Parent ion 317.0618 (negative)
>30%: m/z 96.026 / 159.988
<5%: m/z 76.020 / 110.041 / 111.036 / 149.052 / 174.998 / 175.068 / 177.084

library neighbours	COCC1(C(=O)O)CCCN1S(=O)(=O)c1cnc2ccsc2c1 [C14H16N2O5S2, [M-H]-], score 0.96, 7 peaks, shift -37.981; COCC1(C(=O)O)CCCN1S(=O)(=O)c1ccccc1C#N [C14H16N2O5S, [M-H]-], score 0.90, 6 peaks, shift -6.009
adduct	[M-H]-
formula	C12H15FN2O5S
fragments	159.988 C5H3FNO2S-; 96.026 C5H3FN-
smiles	COCC1(C(=O)O)CCCN1S(=O)(=O)c1cncc(F)c1
instrument	Bruker timsTOF Pro 2
collision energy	40 eV
ccs	162.3
